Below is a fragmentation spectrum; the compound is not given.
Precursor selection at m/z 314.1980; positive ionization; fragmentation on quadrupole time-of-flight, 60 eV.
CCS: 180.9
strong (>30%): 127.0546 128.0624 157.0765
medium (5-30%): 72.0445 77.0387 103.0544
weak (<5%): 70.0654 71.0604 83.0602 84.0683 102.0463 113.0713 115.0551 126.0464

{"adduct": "[M+H]+", "precursor_ion": "C17H24N5O+", "diagnostic_ions": "77.0387 = phenyl", "formula": "C17H23N5O", "rdbe": "9", "smiles": "CN(C)C(=O)N1CCN(Cc2cc(-c3ccccc3)[nH]n2)CC1"}
